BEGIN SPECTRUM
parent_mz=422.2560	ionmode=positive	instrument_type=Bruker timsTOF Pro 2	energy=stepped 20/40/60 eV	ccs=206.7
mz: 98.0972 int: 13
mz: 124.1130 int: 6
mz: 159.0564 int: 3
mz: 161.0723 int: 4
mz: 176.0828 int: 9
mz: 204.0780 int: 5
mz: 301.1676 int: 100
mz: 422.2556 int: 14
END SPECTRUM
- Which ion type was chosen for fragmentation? [M+H]+
- What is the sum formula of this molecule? C24H31N5O2
- Connectivity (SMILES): CC(C(=O)Nc1ccc2[nH]c(=O)[nH]c2c1)N1CCC(CN(C)Cc2ccccc2)CC1
